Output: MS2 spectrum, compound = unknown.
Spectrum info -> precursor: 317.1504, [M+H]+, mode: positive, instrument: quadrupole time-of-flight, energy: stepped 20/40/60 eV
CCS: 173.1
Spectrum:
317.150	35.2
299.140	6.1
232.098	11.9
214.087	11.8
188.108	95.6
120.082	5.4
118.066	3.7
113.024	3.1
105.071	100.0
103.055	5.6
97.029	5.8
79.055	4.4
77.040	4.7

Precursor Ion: C17H21N2O4+
Diagnostic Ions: 77.040 = phenyl
Formula: C17H20N2O4
Rdbe: 9
Groups: carboxylic acid, amide, lactam, benzene ring
Smiles: O=C1CCCN1Cc1ccccc1CNC(=O)C1(C(=O)O)CC1
